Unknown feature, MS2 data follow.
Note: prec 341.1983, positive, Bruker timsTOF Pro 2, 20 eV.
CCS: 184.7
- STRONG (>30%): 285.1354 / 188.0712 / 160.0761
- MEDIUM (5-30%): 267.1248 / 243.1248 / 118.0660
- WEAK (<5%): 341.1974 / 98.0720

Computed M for [M+H]+: 341.1983 - 1.0073 = 340.1910
Even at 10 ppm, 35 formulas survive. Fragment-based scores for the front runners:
C19H24N4O2 +3.2 ppm, 100%
C14H25ClN8 +5.7 ppm, 100%
C12H21FN10O +7.8 ppm, 100%
C19H24N4O2 and C14H25ClN8 tie on the fragments. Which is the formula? C19H24N4O2 (+3.2 ppm, RDBE 10).
Fragment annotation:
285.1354 C15H17N4O2+, loss of butene (C4H8)
267.1248 C15H15N4O+, loss of C4H10O
243.1248 C13H15N4O+, loss of C6H10O
188.0712 C11H10NO2+, loss of C8H15N3
160.0761 C10H10NO+, loss of C9H15N3O
118.0660 C8H8N+, loss of C11H17N3O2
98.0720 C4H8N3+, loss of C15H17NO2
Assigned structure c1(C)cc(NC(=O)C2Cc3ccccc3N2C(C)=O)n(C(C)(C)C)n1; molecular formula C19H24N4O2.
